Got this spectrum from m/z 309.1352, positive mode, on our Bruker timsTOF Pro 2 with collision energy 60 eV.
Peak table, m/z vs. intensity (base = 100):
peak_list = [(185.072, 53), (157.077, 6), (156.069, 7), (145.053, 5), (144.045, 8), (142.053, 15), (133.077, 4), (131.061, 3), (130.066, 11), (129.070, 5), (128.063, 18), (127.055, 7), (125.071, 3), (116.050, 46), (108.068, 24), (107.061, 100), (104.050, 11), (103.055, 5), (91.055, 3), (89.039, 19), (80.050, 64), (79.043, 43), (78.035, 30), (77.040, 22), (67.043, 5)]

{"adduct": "[M+H]+", "neutral_mass": "308.1273", "precursor_ion": "C17H17N4O2+", "fragments": "185.072 C11H9N2O+, 107.061 C6H7N2+, 80.050 C5H6N+, 79.043 C5H5N+, 78.035 C5H4N+", "diagnostic_ions": "77.040 = phenyl", "formula": "C17H16N4O2", "rdbe": "12", "groups": "amide, alcohol, benzene ring, pyridine, pyrazole", "smiles": "Cc1nn(-c2ccccc2)cc1C(=O)Nc1cnccc1CO"}
